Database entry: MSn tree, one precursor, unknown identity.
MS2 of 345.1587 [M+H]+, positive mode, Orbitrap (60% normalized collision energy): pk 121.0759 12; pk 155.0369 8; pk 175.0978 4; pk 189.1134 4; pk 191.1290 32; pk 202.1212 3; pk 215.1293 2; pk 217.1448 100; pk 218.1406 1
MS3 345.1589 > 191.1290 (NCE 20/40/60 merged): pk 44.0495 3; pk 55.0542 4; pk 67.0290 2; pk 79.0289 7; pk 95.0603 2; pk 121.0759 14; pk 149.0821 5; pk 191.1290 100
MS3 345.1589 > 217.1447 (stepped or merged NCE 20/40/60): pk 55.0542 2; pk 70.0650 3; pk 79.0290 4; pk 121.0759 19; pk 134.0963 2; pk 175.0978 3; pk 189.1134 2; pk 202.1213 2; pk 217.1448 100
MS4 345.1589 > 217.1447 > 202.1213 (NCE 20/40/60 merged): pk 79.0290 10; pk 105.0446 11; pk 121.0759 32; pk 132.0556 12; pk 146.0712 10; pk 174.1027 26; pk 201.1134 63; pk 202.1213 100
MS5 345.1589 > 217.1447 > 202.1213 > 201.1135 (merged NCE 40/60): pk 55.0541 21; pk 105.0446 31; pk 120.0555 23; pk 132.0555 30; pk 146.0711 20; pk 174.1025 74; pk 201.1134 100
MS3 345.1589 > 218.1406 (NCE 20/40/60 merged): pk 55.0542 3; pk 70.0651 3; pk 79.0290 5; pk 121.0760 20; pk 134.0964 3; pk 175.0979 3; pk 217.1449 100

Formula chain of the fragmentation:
C17H22ClN6+ -(C7H7ClN2)-> C10H15N4+
C17H22ClN6+ -(C5H5ClN2)-> C12H17N4+ -(CH3)-> C11H14N4+ -(H)-> C11H13N4+
C17H22ClN6+ -(C6H6ClN)-> C11H16N5+
Q: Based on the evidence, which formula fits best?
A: C17H21ClN6
Q: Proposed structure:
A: C1CN(c2cc(N3CCCC3)ncn2)CCN1c1ccncc1Cl
Q: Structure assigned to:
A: 4-[4-(3-CHLOROPYRIDIN-4-YL)PIPERAZIN-1-YL]-6-(PYRROLIDIN-1-YL)PYRIMIDINE
